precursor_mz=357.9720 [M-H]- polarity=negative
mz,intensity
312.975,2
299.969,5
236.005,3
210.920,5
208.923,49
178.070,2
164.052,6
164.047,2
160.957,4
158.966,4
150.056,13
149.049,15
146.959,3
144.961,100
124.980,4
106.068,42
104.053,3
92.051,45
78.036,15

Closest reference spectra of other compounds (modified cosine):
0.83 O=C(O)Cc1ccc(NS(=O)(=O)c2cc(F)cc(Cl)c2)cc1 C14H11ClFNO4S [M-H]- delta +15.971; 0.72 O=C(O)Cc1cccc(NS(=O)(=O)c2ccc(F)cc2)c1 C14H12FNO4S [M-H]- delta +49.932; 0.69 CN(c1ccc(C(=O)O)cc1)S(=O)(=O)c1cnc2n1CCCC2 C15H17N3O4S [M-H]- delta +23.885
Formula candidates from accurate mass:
C14H11Cl2NO4S (+1.9 ppm), C9H6Cl2F3N5O3 (-2.0 ppm), C8H11ClF4NO4PS (+6.0 ppm); 118 CHNOPSFCl formulas within 10 ppm
Formula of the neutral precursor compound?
C14H11Cl2NO4S
Fragment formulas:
208.923 C6H3Cl2O2S-; 149.049 C8H7NO2-; 144.961 C6H3Cl2-; 106.068 C7H8N-; 92.051 C6H6N-
Which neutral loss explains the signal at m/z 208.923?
C8H7NO2
Give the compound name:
2-[4-(3,4-dichlorobenzenesulfonamido)phenyl]acetic acid
Any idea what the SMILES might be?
O=C(O)Cc1ccc(NS(=O)(=O)c2ccc(Cl)c(Cl)c2)cc1
MS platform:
Bruker timsTOF Pro 2
CE:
60 eV
CCS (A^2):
177.1
